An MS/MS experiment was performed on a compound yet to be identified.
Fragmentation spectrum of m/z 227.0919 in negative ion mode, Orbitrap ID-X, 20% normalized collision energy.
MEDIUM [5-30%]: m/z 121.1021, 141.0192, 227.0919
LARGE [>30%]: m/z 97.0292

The [M-H]- assignment implies a neutral mass of 227.0919 + 1.0073 = 228.0992 Da.
5 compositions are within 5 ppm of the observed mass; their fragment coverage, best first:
C11H16O5 -2.6 ppm, 100%
C6H17ClN4O3 +1.1 ppm, 17%
C9H18F2O2S -1.7 ppm, 17%
C12H17FOS +3.3 ppm, 7%
Annotation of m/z 121.1021 as C9H13- requires C11H16O5; C6H17ClN4O3 cannot supply it.
On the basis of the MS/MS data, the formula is C11H16O5 (-2.6 ppm; 4 rings and double bonds).
Explained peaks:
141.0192 C6H5O4-, loss of C5H10O
121.1021 C9H13-, loss of C2H2O5
97.0292 C5H5O2-, loss of C6H10O3
The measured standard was Aspertamarinoic acid (C11H16O5), SMILES CCCCC(O)C1OC(=O)C(C)=C1C(=O)O.
Compound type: Organoheterocyclic compounds > Dihydrofurans > Furanones
